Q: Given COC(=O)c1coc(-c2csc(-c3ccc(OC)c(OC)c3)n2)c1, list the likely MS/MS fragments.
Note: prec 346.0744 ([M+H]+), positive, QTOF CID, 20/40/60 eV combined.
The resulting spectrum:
strong (>30%): 346.0748 [C17H16NO5S+] 330.0437 [C16H12NO5S+]
medium (5-30%): 302.0478 [C15H12NO4S+] 298.0170 [C15H8NO4S+] 270.0225 [C14H8NO3S+] 150.9853 122.9903 94.9950
Ion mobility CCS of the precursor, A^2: 183.6
